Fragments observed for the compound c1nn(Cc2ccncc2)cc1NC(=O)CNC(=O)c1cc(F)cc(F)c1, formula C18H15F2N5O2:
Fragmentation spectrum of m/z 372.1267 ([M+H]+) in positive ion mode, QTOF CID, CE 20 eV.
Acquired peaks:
#Product m/z,int,annotation
141.015,0.11,C7H3F2O+
170.042,0.18,C8H6F2NO+
175.098,0.99,C9H11N4+
185.083,0.03,C10H9N4+
198.036,0.12,C9H6F2NO2+
372.127,1.00,C18H16F2N5O2+
